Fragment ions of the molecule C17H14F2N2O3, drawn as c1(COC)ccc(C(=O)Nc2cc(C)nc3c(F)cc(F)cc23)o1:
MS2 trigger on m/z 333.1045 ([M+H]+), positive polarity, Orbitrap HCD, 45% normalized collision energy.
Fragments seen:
53.0386:54 55.0543:52 83.0492:47 111.0442:597 138.0553:56 139.0391:837 196.0571:999 221.0525:44 273.0838:49
